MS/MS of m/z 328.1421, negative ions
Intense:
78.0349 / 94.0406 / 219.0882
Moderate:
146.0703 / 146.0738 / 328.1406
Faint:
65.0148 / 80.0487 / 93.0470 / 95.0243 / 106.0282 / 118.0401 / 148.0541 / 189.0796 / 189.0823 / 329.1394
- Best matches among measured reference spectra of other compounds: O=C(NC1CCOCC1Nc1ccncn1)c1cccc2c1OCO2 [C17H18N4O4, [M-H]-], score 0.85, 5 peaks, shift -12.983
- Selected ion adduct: [M-H]-
- Which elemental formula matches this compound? C16H19N5O3
- Precursor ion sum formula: C16H18N5O3-
- Which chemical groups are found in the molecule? amide, methoxy, pyridine, pyrimidine
- Assigned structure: COc1ncccc1C(=O)NC1CCOCC1Nc1ccncn1
- Name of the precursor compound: 2-methoxy-N-[(3S,4S)-3-[(pyrimidin-4-yl)amino]oxan-4-yl]pyridine-3-carboxamide
- MS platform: Bruker timsTOF Pro 2
- Which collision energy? 40 eV
- Collision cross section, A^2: 179.6
